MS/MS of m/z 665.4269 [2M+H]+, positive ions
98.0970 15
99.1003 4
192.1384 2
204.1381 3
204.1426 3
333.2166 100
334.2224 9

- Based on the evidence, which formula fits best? C19H28N2O3
- Main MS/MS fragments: 333.2166 C19H29N2O3+, 98.0970 C6H12N+
- Translate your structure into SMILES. C1(Oc2ccc(CNC(=O)CC3CCCO3)cc2)CCN(C)CC1
- Name: N-({4-[(1-methylpiperidin-4-yl)oxy]phenyl}methyl)-2-(oxolan-2-yl)acetamide
- Which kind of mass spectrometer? Bruker timsTOF Pro 2
- Collision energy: 60 eV
- CCS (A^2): 271.5
